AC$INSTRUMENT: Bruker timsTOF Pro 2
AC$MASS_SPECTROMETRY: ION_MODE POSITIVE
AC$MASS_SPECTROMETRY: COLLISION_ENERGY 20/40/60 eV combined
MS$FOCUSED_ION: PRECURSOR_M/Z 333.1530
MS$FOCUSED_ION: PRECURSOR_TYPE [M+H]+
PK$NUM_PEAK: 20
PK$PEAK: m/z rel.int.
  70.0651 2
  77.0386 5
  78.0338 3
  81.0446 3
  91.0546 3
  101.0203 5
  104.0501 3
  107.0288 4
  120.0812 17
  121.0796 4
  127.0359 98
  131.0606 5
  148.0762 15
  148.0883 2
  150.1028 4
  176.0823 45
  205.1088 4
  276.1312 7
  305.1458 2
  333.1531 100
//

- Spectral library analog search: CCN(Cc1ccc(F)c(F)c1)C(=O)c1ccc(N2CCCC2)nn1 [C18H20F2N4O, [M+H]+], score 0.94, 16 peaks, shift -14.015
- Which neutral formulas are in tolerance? C10H25ClN4O6 (-1.6 ppm), C17H18F2N4O (+2.6 ppm), C18H27Cl2F (-5.0 ppm), C12H21FN6O2S (+8.0 ppm), C10H23F2N4O4P (+9.7 ppm); 50 CHNOPSFCl formulas within 10 ppm
- Elemental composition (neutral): C17H18F2N4O
- Product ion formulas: 176.0823 C9H10N3O+; 148.0762 C9H10NO+; 127.0359 C7H5F2+; 120.0812 C8H10N+; 77.0386 C6H5+
- Structure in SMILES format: Fc1ccc(CN(C)C(=O)c2ccc(N3CCCC3)nn2)cc1F
